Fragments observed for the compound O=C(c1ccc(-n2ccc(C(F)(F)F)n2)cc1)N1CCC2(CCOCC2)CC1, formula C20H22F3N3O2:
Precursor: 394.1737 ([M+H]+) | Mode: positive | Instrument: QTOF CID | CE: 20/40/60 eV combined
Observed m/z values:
184.038|2 191.042|10 211.049|14 239.044|77 394.176|100
Collision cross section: 200.6
